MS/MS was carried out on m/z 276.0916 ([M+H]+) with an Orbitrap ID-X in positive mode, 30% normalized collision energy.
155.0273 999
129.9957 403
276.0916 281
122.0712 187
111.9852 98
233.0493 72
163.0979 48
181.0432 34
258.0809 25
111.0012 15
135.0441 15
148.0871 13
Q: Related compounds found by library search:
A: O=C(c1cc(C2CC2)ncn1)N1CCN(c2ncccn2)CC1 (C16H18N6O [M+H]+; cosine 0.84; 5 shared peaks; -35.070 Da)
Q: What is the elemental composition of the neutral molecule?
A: C12H13N5OS
Q: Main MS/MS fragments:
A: 233.0493 C10H9N4OS+, 181.0432 C8H9N2OS+, 163.0979 C8H11N4+, 155.0273 C6H7N2OS+, 122.0712 C6H8N3+, 111.9852 C4H2NOS+
Q: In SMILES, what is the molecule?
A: O=C(c1cscn1)N1CCN(c2ncccn2)CC1
